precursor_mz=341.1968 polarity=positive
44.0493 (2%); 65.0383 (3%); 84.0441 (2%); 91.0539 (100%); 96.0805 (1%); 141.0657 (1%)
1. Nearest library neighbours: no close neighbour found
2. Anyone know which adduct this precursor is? [M+H]+
3. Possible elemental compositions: C9H22F2N10O2 (0.0 ppm), C11H28N6O4S (+0.7 ppm), C19H24N4O2 (-1.2 ppm), C11H26ClFN8O (-2.0 ppm), C14H24F4N4O (+2.6 ppm); 19 CHNOPSFCl formulas within 5 ppm
4. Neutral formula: C19H24N4O2
5. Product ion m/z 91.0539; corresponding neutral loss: C12H18N4O2
6. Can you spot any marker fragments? 91.0539 = benzyl/tropylium
7. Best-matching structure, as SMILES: Cn1c(N2CC3CN(Cc4ccccc4)CC3C2)cc(=O)n(C)c1=O
8. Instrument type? Orbitrap ID-X
9. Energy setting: NCE 60
